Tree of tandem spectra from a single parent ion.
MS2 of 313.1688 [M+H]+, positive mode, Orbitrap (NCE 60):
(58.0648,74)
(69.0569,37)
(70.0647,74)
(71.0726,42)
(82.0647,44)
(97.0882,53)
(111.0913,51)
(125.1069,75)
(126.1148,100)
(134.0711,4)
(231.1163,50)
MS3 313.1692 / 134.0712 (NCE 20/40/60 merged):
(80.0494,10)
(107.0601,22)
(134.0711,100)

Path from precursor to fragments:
C14H25N4O2S+, minus C7H17NO2S gives C7H8N3+
Based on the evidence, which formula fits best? C14H24N4O2S
Structure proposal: Cc1cnn(CCN2CCCN(S(=O)(=O)C3CC3)CC2)c1
